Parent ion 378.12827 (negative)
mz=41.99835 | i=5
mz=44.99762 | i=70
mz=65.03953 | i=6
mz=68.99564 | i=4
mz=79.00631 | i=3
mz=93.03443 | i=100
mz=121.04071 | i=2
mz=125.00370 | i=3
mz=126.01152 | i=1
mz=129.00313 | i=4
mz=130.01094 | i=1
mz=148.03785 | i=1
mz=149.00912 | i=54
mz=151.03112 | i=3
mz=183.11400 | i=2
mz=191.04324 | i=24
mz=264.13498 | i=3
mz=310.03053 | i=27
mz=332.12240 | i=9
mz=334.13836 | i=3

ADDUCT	[M+HCOO]-
CANDIDATE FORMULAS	C14H18F3N3O3 (+0.1 ppm), C12H15N9O3 (+0.8 ppm), C15H22F2NO3P (-1.4 ppm); 27 CHNOPSFCl formulas within 5 ppm
FORMULA	C14H18F3N3O3
PRECURSOR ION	C15H19F3N3O5-
FRAGMENTS	332.12240 C14H17F3N3O3-; 191.04324 C7H6F3N2O-; 93.03443 C6H5O-; 65.03953 C5H5-; 41.99835 CNO-
DIAGNOSTIC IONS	41.99835 = cyanate
RDBE	6
GROUPS	amide, trifluoromethyl
SMILES	C1(CNC(=O)C(C)n2nc(C(F)(F)F)ccc2=O)CCOCC1
INSTRUMENT	Orbitrap ID-X, MSn scans merged into one pseudo-MS2
COLLISION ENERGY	NCE 15/20/40/60 merged
